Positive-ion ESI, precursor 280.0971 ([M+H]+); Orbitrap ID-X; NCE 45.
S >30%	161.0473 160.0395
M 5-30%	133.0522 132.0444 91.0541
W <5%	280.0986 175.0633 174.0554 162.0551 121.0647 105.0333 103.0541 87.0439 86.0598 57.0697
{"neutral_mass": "279.0895", "formula": "C17H13NO3", "class": "Carbonyl compounds", "groups": "ketone; benzene ring; pyridine", "smiles": "O=C(COc1cccc2c(=O)[nH]ccc12)c1ccccc1"}
